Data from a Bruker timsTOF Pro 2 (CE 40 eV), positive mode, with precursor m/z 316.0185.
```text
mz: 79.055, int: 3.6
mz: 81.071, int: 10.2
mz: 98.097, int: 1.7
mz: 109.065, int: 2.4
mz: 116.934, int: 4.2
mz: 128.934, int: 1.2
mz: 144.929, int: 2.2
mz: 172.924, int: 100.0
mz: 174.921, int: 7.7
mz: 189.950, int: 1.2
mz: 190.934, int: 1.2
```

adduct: [M+H]+
formula: C12H14BrNO4
precursor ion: C12H15BrNO4+
smiles: CC1CCC(C(=O)O)CN1C(=O)c1occc1Br
